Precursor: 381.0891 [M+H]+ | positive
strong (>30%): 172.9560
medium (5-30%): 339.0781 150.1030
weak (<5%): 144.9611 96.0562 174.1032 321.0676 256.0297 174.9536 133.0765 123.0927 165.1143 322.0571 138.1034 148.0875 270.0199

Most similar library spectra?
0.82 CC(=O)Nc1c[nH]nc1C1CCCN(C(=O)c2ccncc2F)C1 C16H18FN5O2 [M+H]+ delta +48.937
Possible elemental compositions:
C21H9FN6O (-1.0 ppm), C17H18Cl2N4O2 (+3.0 ppm), C11H20Cl2F2N4O4 (-3.0 ppm), C12H20F3O8P (-7.8 ppm), C14H18F2N2O6S (-9.3 ppm); 179 CHNOPSFCl formulas within 10 ppm
Suggest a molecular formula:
C17H18Cl2N4O2
Write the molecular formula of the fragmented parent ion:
C17H19Cl2N4O2+
Key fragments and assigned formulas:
339.0781 C15H17Cl2N4O+, 172.9560 C7H3Cl2O+, 150.1030 C8H12N3+
What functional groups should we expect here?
amide, benzene ring, piperidine, pyrazole, aryl chloride
SMILES:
CC(=O)Nc1c[nH]nc1C1CCCN(C(=O)c2cc(Cl)ccc2Cl)C1
MS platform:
Bruker timsTOF Pro 2
Energy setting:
40 eV
Collision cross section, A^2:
184.1
